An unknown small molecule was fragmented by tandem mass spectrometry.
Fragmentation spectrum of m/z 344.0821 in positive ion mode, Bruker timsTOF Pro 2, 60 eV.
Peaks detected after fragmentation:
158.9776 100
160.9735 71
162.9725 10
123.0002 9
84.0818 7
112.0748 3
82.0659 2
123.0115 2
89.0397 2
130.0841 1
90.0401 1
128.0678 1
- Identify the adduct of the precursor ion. [M+H]+
- What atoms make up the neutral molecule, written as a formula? C16H19Cl2NO3
- Which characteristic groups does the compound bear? carboxylic acid, amide, benzene ring, piperidine, aryl chloride
- Give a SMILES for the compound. c1(CC(C)C(=O)N2CCC(C(=O)O)CC2)ccc(Cl)cc1Cl
